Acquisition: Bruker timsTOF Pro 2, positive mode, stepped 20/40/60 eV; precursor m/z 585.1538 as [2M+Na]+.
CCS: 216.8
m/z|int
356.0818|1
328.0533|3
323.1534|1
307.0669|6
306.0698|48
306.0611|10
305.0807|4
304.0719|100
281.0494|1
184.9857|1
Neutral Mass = 281.0819
Formula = C14H16ClNO3
